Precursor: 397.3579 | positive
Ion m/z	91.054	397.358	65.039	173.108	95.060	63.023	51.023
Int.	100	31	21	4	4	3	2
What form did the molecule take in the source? [M]+. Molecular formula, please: C27H45N2+. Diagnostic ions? 91.054 = benzyl/tropylium. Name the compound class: Imidazoles. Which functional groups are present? benzene ring; imidazole; long alkyl chain. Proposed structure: CCCCCCCCCCCCCCCCn1cc[n+](Cc2ccccc2)c1C. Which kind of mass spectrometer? Orbitrap ID-X, MSn scans merged into one pseudo-MS2. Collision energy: NCE 20/40/60 merged.
